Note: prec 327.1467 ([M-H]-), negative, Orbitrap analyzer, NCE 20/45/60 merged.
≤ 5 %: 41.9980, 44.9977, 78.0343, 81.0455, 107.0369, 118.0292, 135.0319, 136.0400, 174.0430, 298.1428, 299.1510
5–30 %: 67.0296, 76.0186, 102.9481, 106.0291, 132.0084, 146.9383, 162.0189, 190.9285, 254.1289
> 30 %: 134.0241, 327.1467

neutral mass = 328.1535
formula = C17H20N4O3
rdbe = 10
smiles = O=C(Nc1ccc2c(c1)OCO2)N1CCC(Cn2cccn2)CC1
